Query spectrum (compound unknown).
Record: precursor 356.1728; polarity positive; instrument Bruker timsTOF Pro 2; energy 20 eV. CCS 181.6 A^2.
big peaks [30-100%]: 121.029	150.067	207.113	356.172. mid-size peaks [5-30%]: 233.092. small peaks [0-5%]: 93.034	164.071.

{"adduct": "[M+H]+", "formula": "C18H21N5O3", "smiles": "c1(NC(=O)N2CCN(C(=O)c3cccc(O)c3)CC2)cnc(CC)nc1"}
